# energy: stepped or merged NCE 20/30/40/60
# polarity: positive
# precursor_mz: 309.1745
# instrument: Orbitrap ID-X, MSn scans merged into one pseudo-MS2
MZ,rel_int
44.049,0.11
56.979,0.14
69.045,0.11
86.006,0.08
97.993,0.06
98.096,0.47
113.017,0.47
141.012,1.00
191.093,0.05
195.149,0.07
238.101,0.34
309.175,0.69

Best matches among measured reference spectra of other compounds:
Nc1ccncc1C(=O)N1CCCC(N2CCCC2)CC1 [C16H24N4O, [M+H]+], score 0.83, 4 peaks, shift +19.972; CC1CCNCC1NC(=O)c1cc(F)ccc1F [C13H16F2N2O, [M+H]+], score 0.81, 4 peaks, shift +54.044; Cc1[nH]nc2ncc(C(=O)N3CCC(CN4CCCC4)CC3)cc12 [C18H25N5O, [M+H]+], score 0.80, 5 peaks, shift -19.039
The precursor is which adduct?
[M+H]+
What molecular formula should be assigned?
C15H24N4OS
Annotate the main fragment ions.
141.012 C5H5N2OS+, 113.017 C4H5N2S+, 98.096 C6H12N+
Annotation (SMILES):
CNc1ncc(C(=O)N2CCCC(N3CCCC3)CC2)s1
